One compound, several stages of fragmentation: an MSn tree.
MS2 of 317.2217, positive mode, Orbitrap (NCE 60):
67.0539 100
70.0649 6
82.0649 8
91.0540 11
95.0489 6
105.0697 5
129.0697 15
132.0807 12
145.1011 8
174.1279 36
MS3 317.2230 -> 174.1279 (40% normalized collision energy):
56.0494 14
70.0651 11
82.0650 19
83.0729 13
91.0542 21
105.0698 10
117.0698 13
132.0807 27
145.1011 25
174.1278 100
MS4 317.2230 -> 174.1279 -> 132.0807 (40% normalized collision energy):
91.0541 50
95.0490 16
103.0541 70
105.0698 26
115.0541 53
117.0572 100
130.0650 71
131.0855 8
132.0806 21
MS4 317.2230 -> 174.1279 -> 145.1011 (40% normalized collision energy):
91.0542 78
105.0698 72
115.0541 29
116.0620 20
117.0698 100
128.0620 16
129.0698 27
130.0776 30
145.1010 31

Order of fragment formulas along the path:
C19H29N2O2+ -(C7H13NO2)-> C12H16N+ -(C3H6)-> C9H10N+
C19H29N2O2+ -(C7H13NO2)-> C12H16N+ -(CH3N)-> C11H13+
1. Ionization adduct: [M+H]+
2. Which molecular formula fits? C19H28N2O2
3. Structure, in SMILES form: COC1CCCC1C(=O)N1CCC(CN)(c2ccccc2)CC1
